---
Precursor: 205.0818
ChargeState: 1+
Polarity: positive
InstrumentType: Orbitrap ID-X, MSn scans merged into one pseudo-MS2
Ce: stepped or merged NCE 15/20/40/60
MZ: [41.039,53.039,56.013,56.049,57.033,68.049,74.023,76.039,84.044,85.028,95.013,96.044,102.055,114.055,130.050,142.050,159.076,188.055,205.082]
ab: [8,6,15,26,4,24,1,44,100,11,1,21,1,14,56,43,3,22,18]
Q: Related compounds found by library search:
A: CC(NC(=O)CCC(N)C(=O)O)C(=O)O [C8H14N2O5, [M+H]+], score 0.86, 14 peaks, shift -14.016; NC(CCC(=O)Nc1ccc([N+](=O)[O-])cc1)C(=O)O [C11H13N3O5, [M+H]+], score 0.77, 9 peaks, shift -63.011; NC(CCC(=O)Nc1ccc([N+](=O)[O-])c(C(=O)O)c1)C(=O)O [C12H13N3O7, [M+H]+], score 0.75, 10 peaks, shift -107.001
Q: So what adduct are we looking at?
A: [M+H]+
Q: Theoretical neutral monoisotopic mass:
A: 204.0746
Q: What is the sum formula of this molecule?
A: C7H12N2O5
Q: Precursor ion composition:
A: C7H13N2O5+
Q: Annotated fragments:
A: 142.050 C6H8NO3+, 130.050 C5H8NO3+, 84.044 C4H6NO+, 76.039 C2H6NO2+, 56.049 C3H6N+
Q: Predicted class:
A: Carboxylic acids and derivatives
Q: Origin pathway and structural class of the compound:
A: Amino acids and Peptides / Small peptides
Q: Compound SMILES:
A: NC(CCC(=O)NCC(=O)O)C(=O)O
Q: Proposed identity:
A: gamma-Glu-Gly
